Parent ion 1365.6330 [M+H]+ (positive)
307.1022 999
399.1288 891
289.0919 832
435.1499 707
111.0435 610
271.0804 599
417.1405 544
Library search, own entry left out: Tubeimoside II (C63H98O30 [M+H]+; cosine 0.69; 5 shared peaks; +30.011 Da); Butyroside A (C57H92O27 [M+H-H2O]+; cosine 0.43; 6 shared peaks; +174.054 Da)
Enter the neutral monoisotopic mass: 1364.6249
Anyone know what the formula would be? C64H100O31
What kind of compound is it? Lipids and lipid-like molecules > Prenol lipids
How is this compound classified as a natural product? Terpenoids; Triterpenoids
Structure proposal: CC1OC2OC3C(OCC(O)C3O)OC(=O)C34CCC(C)(C)CC3C3=CCC5C6(C)CC(O)C(OC7OC(CO)C(O)C(O)C7OC7OC(COC(=O)CC(C)(O)CC(=O)OC1C(OC1OCC(O)C(O)C1O)C2O)C(O)C(O)C7O)C(C)(CO)C6CCC5(C)C3(C)CC4O
Identity: Tubeimoside III
Instrument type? Orbitrap ID-X
Collision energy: NCE 15%
